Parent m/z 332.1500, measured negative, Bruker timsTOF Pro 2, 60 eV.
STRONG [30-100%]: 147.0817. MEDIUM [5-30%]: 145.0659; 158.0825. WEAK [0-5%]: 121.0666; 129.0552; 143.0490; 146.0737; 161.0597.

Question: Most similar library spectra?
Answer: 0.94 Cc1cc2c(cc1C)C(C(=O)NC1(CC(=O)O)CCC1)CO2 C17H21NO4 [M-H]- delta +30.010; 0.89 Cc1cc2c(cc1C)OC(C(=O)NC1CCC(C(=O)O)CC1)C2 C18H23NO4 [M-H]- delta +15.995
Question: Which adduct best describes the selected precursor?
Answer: [M-H]-
Question: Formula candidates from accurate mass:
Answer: C18H23NO5 (-1.0 ppm), C11H20F5N5O (-4.6 ppm), C11H21ClFN9 (-5.9 ppm), C16H22F3NO3 (+6.3 ppm); 37 CHNOPSFCl formulas within 10 ppm
Question: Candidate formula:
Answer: C18H23NO5
Question: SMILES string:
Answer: Cc1cc2c(cc1C)C(C(=O)NCC1(C(=O)O)CCOCC1)CO2
